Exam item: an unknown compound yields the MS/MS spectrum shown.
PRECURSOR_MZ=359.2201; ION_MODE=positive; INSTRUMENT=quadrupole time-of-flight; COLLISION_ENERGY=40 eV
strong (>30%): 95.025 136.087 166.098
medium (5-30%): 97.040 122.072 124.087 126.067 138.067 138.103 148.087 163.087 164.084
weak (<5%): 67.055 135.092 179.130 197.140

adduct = [M+H]+
formula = C18H26N6O2
groups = amide, pyrazole
smiles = Cc1n[nH]c(C2CCOC2CN(C)C(=O)c2ccnn2CC2CCC2)n1
